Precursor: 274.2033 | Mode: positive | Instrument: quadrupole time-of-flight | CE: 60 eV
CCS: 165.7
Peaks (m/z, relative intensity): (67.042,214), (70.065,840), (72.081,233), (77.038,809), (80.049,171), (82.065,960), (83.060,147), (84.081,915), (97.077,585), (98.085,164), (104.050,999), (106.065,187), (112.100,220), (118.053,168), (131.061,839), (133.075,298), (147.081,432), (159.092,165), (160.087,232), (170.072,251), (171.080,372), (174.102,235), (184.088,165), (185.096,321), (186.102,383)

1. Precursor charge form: [M+H]+
2. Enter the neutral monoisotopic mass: 273.1953
3. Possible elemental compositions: C12H24FN5O (-1.7 ppm), C15H23N5 (+2.5 ppm), C14H28ClN3 (-4.2 ppm); 5 CHNOPSFCl formulas within 10 ppm
4. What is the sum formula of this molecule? C15H23N5
5. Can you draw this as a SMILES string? Cc1cc(C)c(C#N)c(NCC2CN(C)CCN2C)n1
